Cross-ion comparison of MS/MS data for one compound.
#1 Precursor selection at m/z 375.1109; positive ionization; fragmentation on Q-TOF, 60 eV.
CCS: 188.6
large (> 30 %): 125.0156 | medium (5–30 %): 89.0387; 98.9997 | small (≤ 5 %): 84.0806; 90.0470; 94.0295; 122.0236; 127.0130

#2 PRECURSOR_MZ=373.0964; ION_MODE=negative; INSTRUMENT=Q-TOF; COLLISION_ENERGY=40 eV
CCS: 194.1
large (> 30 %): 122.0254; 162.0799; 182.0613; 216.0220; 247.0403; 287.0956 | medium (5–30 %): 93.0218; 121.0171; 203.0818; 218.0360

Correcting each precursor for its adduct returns 374.1036 from 375.1109 as [M+H]+, 374.1037 from 373.0964 as [M-H]-.
Formula	C19H19ClN2O4
Fragments	from the [M-H]- precursor, 287.0956 C16H16ClN2O-, 216.0220 C12H7ClNO-, 203.0818 C11H11N2O2-, 182.0613 C12H8NO-, 122.0254 C6H4NO2-
Smiles	O=C(NC1(C(=O)O)CCCC1)c1ccc(=O)n(Cc2ccccc2Cl)c1
